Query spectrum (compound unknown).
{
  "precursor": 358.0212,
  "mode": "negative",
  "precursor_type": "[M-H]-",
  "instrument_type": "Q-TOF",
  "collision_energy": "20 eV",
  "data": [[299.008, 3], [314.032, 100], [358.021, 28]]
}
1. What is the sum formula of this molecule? C17H13NO4S2
2. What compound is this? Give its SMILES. S(C)(=O)(=O)c1ccc(-c2csc(-c3cccc(C(=O)O)c3)n2)cc1
